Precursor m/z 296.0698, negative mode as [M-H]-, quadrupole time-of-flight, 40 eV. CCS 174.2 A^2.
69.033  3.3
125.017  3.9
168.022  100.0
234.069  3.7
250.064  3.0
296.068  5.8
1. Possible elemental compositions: C14H16ClNO4 (+1.0 ppm), C11H18F2NO2PS (+2.3 ppm), C7H10F3N7O3 (-8.9 ppm); 45 CHNOPSFCl formulas within 10 ppm
2. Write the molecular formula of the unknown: C14H16ClNO4
3. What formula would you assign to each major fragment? 234.069 C13H13ClNO-, 168.022 C8H7ClNO-, 125.017 C7H6Cl-
4. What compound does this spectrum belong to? 1-(3-chloro-4-methylbenzoyl)-4-hydroxypiperidine-4-carboxylic acid
5. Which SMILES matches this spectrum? Cc1ccc(C(=O)N2CCC(O)(C(=O)O)CC2)cc1Cl
